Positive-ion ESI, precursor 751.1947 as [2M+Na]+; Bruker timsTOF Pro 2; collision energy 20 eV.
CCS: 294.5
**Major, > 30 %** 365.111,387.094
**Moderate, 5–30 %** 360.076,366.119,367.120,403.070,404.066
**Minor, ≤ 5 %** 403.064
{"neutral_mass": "364.1035", "formula": "C18H15F3N2O3", "precursor_ion": "C36H30F6N4NaO6+"}
